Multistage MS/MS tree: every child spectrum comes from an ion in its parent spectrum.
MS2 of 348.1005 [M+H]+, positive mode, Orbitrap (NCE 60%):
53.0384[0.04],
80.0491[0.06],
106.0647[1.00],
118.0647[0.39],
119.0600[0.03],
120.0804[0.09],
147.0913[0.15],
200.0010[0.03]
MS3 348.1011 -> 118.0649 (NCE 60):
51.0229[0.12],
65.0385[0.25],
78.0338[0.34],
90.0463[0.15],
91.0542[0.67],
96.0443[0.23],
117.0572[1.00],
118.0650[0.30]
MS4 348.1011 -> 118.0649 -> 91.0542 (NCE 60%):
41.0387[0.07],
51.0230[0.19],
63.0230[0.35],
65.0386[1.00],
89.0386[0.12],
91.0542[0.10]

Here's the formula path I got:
C16H18N3O4S+ -(C8H10N2O4S)-> C8H8N+ -(CHN)-> C7H7+
- Elemental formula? C16H17N3O4S
- Which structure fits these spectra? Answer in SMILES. Cc1cccc([N+](=O)[O-])c1S(=O)(=O)N1CCC(c2ccccn2)C1
